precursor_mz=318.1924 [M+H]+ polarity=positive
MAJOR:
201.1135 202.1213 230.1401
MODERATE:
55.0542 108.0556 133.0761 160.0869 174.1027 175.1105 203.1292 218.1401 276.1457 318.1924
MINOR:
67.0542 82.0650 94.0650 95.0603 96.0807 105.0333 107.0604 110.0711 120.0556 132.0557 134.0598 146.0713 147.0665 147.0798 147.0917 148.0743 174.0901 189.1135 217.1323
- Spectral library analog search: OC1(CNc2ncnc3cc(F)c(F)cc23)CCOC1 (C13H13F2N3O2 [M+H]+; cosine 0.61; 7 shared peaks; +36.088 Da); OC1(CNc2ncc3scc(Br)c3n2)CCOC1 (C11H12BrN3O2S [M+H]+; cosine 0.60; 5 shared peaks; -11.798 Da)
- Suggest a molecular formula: C16H23N5O2
- Determine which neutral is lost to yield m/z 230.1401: C4H8O2
- Resolved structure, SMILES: CC(C)OCC(=O)Nc1c(-c2cnn(C)c2)nc2n1CCCC2
- Instrument: Orbitrap ID-X, MSn scans merged into one pseudo-MS2
- CE: merged NCE 20/40/45/60
